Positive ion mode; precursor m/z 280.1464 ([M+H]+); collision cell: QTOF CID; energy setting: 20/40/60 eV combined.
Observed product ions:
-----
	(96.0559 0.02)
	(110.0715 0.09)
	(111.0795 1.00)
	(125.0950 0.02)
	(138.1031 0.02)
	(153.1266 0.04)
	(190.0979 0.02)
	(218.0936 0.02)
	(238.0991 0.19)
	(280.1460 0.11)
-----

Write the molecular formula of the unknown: C14H18FN3O2
Label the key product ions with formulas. 238.0991 C11H13FN3O2+, 110.0715 C5H8N3+
What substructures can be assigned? benzene ring; aryl fluoride
Inferred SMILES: Cc1nnc(COc2ccc(F)cc2OC(C)C)n1C
